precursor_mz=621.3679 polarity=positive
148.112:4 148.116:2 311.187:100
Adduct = [2M+H]+
Neutral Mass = 310.1794
Formula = C18H22N4O
Smiles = CC1c2ccccc2CCN1C(=O)NC1CCc2cn[nH]c2C1
Instrument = Bruker timsTOF Pro 2
Collision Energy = 20 eV
Ccs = 237.1
